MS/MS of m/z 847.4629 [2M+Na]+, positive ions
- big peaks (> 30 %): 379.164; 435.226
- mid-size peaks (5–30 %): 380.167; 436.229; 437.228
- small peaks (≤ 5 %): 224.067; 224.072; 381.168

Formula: C24H32N2O4
Fragments: 435.226 C24H32N2NaO4+, 379.164 C20H24N2NaO4+
Smiles: CC(=O)N1Cc2ccccc2CC1C(=O)N1CC2CCCC2(C(=O)OC(C)(C)C)C1
Instrument: Bruker timsTOF Pro 2
Collision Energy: stepped 20/40/60 eV
Ccs: 286.3
